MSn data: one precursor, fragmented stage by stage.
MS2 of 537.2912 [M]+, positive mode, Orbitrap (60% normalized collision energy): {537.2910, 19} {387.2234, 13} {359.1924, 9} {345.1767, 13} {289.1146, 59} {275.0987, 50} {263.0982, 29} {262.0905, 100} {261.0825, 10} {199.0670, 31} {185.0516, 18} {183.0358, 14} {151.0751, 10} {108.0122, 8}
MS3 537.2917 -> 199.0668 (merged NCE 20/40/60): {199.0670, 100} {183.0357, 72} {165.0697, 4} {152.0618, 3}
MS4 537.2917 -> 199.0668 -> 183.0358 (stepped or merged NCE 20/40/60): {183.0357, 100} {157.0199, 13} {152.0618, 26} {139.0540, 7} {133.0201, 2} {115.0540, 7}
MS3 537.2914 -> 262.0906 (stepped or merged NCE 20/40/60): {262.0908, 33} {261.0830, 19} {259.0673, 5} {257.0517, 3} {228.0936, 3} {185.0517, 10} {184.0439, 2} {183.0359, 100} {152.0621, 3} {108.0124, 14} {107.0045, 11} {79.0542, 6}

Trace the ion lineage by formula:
C36H42O2P+ -(C23H30O2)-> C13H12P+ -(CH4)-> C12H8P+
C36H42O2P+ -(C18H27O2)-> C18H15P+
What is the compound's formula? C36H42O2P+. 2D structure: CC1=C(C)C(=O)C(CCCCCCCCCC[P+](c2ccccc2)(c2ccccc2)c2ccccc2)=CC1=O. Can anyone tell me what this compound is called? SKQ-1 ion.
